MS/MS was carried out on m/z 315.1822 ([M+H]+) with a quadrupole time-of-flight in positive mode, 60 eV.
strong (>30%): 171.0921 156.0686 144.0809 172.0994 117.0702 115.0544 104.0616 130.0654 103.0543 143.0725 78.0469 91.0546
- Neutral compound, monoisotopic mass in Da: 314.1743
- Formulas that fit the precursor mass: C17H22N4O2 (+2.1 ppm), C13H27FO7 (+2.7 ppm), C9H27ClN8S (-5.9 ppm); 28 CHNOPSFCl formulas within 10 ppm
- what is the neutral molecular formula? C17H22N4O2
- Substructure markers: 91.0546 = benzyl/tropylium
- Resolved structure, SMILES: COC1CC(C(N)=O)N(Cc2ccc(-n3ccnc3)cc2C)C1
